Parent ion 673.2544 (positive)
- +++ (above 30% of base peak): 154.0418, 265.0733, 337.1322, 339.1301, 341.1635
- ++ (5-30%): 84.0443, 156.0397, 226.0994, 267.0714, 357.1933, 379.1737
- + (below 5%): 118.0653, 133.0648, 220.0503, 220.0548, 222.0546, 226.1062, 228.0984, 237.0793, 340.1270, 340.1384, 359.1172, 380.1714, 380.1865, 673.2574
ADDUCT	[2M+H]+
NEUTRAL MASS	336.1241
FORMULA	C17H21ClN2O3
PRECURSOR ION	C34H43Cl2N4O6+
SMILES	C1(C)(C)COC(c2cccc(Cl)c2)CN1C(=O)C1CCC(=O)N1
INSTRUMENT	Bruker timsTOF Pro 2
COLLISION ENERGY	stepped 20/40/60 eV
CCS	255.5
